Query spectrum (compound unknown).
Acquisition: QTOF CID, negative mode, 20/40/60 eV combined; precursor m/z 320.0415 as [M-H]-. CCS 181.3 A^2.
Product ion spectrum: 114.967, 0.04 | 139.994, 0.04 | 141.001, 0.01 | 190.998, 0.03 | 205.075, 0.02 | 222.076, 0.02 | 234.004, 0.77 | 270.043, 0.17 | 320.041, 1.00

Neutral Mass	321.0482
Precursor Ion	C12H12F2NO5S-
Fragments	270.043 C11H12NO5S-, 234.004 C8H6F2NO3S-, 190.998 C7H5F2O2S-, 139.994 C6H4O2S-, 114.967 CHF2O2S-
Formula	C12H13F2NO5S
Rdbe	6
Groups	carboxylic acid; amide; sulfone; benzene ring
Name	3-[(4-difluoromethanesulfonylphenyl)formamido]-2-methylpropanoic acid
Smiles	CC(CNC(=O)c1ccc(S(=O)(=O)C(F)F)cc1)C(=O)O
